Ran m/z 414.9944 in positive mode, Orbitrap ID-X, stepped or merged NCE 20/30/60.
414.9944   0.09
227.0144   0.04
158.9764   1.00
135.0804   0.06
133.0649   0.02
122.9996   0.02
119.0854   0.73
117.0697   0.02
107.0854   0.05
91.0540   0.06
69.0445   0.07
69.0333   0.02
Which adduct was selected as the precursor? [M+H]+
What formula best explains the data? C18H14Cl4N2O
Determine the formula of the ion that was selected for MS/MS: C18H15Cl4N2O+
Substructure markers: 91.0540 = benzyl/tropylium
Count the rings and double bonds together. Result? 11
Molecular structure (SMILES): Clc1ccc(C(Cn2ccnc2)OCc2ccc(Cl)cc2Cl)c(Cl)c1
Name: Miconazole
